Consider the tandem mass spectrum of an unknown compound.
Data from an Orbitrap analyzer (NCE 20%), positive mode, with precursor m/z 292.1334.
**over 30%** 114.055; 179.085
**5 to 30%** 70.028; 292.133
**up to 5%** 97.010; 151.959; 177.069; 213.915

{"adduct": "[M+H]+", "neutral_mass": "291.1253", "fragments": "179.085 C6H15N2O2S+; 114.055 C5H8NO2+; 70.028 C3H4NO+", "formula": "C11H21N3O4S", "rdbe": "3", "groups": "sulfonamide, urea, piperazine, morpholine", "smiles": "CCS(=O)(=O)N1CCN(C(=O)N2CCOCC2)CC1"}
